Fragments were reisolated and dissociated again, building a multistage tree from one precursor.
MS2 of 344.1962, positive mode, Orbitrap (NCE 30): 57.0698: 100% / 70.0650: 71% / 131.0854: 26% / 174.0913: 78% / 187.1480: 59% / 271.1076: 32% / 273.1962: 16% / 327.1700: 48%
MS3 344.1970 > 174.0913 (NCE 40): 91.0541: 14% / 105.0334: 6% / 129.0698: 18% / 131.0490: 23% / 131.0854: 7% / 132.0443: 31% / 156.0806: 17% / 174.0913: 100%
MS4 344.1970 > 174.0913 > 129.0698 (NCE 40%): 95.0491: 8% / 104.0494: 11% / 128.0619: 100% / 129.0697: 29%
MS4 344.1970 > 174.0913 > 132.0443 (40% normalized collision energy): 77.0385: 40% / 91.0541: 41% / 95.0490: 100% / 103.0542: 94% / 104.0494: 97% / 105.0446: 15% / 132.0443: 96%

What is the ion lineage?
C19H26N3O3+ -(C8H14N2O2)-> C11H12NO+ -(CH3NO)-> C10H9+
C19H26N3O3+ -(C8H14N2O2)-> C11H12NO+ -(C3H6)-> C8H6NO+
Fragmented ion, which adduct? [M+H]+. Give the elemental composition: C19H25N3O3. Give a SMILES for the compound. CC(C)(C)c1ccc(C2CCCN2C(=O)CC2NC(=O)NC2=O)cc1.
